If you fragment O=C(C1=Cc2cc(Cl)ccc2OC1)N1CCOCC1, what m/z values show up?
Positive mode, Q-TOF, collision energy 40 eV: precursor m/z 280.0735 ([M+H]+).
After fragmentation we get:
101.0394/68 (C8H5+); 102.0480/54 (C8H6+); 114.0469/47 (C9H6+); 132.0582/34; 137.0155/52 (C8H6Cl+); 149.0162/635 (C9H6Cl+); 158.0371/57; 159.0445/45 (C10H7O2+); 165.0112/1000 (C9H6ClO+); 193.0058/465 (C10H6ClO2+)
